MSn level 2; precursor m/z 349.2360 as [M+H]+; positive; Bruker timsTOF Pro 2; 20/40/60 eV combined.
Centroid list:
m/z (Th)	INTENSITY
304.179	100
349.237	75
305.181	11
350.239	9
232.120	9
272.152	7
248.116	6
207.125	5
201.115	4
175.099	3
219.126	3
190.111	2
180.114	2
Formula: C17H28N6O2. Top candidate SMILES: COC1CC(CN(C)C)N(c2cc(N3CCNC(=O)CC3)ncn2)C1. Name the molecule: 1-{6-[(2S,4S)-2-[(dimethylamino)methyl]-4-methoxypyrrolidin-1-yl]pyrimidin-4-yl}-1,4-diazepan-5-one.
